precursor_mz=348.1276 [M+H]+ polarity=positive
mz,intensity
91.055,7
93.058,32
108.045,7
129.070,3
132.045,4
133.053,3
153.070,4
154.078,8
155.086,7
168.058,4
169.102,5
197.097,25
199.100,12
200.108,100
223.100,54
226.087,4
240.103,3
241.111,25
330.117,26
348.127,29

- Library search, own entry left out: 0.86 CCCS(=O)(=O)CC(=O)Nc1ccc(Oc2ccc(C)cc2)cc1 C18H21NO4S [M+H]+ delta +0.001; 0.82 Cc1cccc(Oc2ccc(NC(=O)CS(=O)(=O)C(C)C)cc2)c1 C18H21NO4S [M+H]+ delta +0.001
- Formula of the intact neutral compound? C18H21NO4S
- functional_groups: amide, sulfone, benzene ring
- Translate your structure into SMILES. CCCS(=O)(=O)CC(=O)Nc1ccc(Oc2cccc(C)c2)cc1
- Instrument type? Bruker timsTOF Pro 2
- Collision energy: 20/40/60 eV combined
- CCS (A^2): 191.8
